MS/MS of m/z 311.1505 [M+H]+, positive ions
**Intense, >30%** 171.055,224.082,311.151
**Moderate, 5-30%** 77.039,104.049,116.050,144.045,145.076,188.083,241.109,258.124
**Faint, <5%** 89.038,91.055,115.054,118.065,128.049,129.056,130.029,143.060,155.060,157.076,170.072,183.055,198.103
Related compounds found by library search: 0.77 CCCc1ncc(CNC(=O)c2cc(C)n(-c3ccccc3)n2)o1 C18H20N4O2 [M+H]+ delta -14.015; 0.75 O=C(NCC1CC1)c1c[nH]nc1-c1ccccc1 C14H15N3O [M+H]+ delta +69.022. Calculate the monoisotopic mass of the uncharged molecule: 310.1430. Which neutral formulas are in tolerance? C17H18N4O2 (+0.8 ppm), C10H23FN6S2 (+7.3 ppm), C10H23N4O5P (+8.4 ppm); 31 CHNOPSFCl formulas within 10 ppm. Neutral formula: C17H18N4O2. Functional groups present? amide; alcohol; nitrile; benzene ring; pyrazole. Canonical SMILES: N#CCCn1ncc(C(=O)NC2CC(O)C2)c1-c1ccccc1. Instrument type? Bruker timsTOF Pro 2. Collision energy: 20/40/60 eV combined. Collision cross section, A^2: 176.5.
